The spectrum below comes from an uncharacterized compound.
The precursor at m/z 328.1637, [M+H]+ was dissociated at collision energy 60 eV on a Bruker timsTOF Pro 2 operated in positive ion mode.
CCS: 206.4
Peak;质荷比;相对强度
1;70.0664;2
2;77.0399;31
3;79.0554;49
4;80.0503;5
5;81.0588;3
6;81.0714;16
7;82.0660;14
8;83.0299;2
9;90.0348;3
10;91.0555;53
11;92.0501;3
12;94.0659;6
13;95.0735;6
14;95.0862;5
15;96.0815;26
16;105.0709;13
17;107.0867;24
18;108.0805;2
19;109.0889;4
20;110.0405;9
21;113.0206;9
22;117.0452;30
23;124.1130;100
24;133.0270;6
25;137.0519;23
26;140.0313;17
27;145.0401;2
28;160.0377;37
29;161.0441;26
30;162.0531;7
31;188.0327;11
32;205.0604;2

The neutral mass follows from [M+H]+ as 328.1637 - 1.0073 = 327.1564 Da.
Entry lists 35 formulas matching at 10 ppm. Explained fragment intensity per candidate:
C11H18FN9O2 -1.0 ppm, 83%
C16H20F3N3O +1.8 ppm, 91%
C12H22N7O2P -2.6 ppm, 80%
On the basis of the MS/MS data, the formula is C16H20F3N3O (+1.8 ppm; 7 rings and double bonds).
Proposed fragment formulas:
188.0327 C8H5F3NO+, loss of C8H16N2
161.0441 C7H6F3N+, loss of C9H15N2O
160.0377 C7H5F3N+, loss of C9H16N2O
124.1130 C8H14N+, loss of C8H7F3N2O
117.0452 C7H5N2+, loss of C9H16F3NO
110.0405 C6H5FN+, loss of C10H16F2N2O
96.0815 C6H10N+, loss of C10H11F3N2O
82.0660 C5H8N+, loss of C11H13F3N2O
81.0714 C6H9+, loss of C10H12F3N3O
Cleaved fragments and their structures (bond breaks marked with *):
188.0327 *C(=O)Cc1cnccc1C(F)(F)F
161.0441 *Cc1cnccc1C(F)(F)F
160.0377 *Cc1cnccc1C(F)(F)F
124.1130 *C1CCC2(CC1)CC2N
Everything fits NC1CC12CCC(NC(=O)Cc1cnccc1C(F)(F)F)CC2, a C16H20F3N3O molecule.
